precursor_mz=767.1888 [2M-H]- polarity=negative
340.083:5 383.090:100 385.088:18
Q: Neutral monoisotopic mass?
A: 384.0989
Q: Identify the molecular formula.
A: C19H17ClN4O3
Q: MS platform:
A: Bruker timsTOF Pro 2
Q: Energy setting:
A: 20/40/60 eV combined
Q: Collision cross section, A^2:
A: 256.9
